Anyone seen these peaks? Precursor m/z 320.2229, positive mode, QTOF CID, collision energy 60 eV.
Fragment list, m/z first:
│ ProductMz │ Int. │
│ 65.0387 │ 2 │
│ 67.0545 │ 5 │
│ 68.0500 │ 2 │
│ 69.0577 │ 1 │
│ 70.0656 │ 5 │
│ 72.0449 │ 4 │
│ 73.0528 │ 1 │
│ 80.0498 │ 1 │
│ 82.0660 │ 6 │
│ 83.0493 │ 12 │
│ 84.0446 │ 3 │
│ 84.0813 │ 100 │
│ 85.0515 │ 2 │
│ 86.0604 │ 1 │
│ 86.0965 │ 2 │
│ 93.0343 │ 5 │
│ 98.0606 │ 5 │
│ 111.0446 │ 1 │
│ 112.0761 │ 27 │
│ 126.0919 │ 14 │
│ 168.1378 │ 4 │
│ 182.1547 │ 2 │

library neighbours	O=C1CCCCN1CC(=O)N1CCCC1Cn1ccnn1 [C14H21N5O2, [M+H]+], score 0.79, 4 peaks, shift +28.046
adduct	[M+H]+
formula	C19H29NO3
fragments	126.0919 C7H12NO+; 112.0761 C6H10NO+; 84.0813 C5H10N+; 83.0493 C5H7O+; 82.0660 C5H8N+
smiles	CCOc1ccccc1OC1CCN(C(=O)CC(C)(C)C)CC1
